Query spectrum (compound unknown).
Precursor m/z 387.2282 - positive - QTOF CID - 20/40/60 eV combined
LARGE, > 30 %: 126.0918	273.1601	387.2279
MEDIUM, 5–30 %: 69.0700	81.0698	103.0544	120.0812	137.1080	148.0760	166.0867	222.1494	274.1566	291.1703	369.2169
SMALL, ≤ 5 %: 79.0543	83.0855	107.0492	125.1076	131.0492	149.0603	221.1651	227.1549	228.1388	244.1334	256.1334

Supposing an [M+H]+ ion, M works out to 387.2282 - 1.0073 = 386.2209 Da.
10 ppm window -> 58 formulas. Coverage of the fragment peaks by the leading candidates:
C15H30N8O2S -0.8 ppm, 93%
C22H30N2O4 +0.9 ppm, 100%
C17H31ClN6O2 +3.2 ppm, 80%
C16H31N6O3P +3.6 ppm, 81%
C15H27FN8O3 +4.9 ppm, 97%
Selected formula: C22H30N2O4 (error +0.9 ppm, RDBE 9).
Identify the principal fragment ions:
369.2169 C22H29N2O3+, loss of water (H2O)
273.1601 C16H21N2O2+, loss of C6H10O2
166.0867 C9H12NO2+, loss of C13H19NO2
126.0918 C7H12NO+, loss of C15H19NO3
81.0698 C6H9+, loss of C16H22N2O4
Solution: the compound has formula C22H30N2O4 and SMILES O=C(NCC(C(=O)O)c1ccccc1)C1CCC(NC(=O)C2CCCC2)CC1.
